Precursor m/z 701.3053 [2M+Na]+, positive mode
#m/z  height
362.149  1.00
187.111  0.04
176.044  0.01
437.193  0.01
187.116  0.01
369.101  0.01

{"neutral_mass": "339.1583", "formula": "C19H21N3O3", "name": "1-methyl-N-[2-methyl-1-(3-methyl-1-benzofuran-2-yl)propyl]-6-oxo-1,6-dihydropyridazine-3-carboxamide", "smiles": "Cc1c(C(NC(=O)c2ccc(=O)n(C)n2)C(C)C)oc2ccccc12", "instrument": "Bruker timsTOF Pro 2", "collision_energy": "40 eV", "ccs": "263.5"}
